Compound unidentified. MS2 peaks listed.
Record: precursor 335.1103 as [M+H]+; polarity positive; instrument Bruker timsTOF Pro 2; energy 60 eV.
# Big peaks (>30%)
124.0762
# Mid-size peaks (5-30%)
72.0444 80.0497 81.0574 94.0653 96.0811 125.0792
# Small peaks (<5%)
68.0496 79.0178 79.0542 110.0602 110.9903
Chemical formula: C13H22N2O4S2. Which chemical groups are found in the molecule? amide; sulfonamide; thioether; furan. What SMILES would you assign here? CN(C)S(=O)(=O)c1ccc(CSCC(=O)N(C)C(C)C)o1.
